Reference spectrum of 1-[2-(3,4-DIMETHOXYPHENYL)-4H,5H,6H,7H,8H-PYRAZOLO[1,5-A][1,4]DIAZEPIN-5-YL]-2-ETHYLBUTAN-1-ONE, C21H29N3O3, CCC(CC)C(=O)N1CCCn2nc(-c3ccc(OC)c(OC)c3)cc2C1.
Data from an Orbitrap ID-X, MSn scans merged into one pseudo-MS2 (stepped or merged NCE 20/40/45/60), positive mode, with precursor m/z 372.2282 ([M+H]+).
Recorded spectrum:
| m/z | rel. int. |
|---|---|
| 173.0598 | 30 |
| 215.0814 | 13 |
| 217.0971 | 40 |
| 229.0971 | 40 |
| 231.1127 | 26 |
| 245.1283 | 100 |
| 274.1549 | 15 |
| 372.2282 | 17 |
